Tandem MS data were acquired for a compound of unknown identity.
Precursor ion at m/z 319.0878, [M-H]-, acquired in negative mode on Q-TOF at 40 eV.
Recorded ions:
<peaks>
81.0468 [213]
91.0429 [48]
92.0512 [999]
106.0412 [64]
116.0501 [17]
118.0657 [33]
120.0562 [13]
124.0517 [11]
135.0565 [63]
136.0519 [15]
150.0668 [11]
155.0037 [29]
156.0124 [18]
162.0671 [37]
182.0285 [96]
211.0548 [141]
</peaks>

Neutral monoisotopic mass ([M-H]-): 319.0878 + 1.0073 = 320.0951 Da
For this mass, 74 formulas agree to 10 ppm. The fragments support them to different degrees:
C11H17FN4O4S -1.2 ppm, 100%
C14H16N4O3S +2.4 ppm, 100%
C12H21N2O4PS -2.8 ppm, 100%
C13H21ClN2O3S -3.3 ppm, 100%
Candidate C14H16N4O3S preferred (+2.4 ppm, RDBE 9); candidates such as C11H17FN4O4S achieve the same coverage only with more heteroatom kinds.
Assign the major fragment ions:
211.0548 C9H11N2O2S-, loss of C5H4N2O
182.0285 C8H8NO2S-, loss of C6H7N3O
162.0671 C8H8N3O-, loss of C6H7NO2S
135.0565 C7H7N2O-, loss of C7H8N2O2S
106.0412 C5H4N3-, loss of C9H11NO3S
92.0512 C6H6N-, loss of C8H9N3O3S
91.0429 C6H5N-, loss of C8H10N3O3S
81.0468 C4H5N2-, loss of C10H10N2O3S
Rough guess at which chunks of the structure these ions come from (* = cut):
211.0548 *N1CC(S(=O)(=O)Nc2ccccc2)C1
162.0671 *C1CN(C(=O)c2cc(C)n[nH]2)C1
92.0512 *Nc1ccccc1
91.0429 *Nc1ccccc1
Match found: C14H16N4O3S / Cc1cc(C(=O)N2CC(S(=O)(=O)Nc3ccccc3)C2)[nH]n1
